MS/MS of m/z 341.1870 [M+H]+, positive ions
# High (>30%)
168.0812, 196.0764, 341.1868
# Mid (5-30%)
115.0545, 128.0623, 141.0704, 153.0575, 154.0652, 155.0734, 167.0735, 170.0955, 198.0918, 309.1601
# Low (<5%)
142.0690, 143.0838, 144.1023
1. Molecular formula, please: C20H24N2O3
2. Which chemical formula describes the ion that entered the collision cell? C20H25N2O3+
3. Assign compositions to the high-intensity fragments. 309.1601 C19H21N2O2+; 198.0918 C13H12NO+; 196.0764 C13H10NO+; 170.0955 C12H12N+; 168.0812 C12H10N+; 167.0735 C12H9N+; 154.0652 C11H8N+; 153.0575 C11H7N+
4. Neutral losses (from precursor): CH4O (methanol) to 309.1601
5. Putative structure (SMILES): COCC1CC(OC)CN1C(=O)c1cncc(-c2cccc(C)c2)c1
6. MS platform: Bruker timsTOF Pro 2
7. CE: stepped 20/40/60 eV
8. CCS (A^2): 188.4
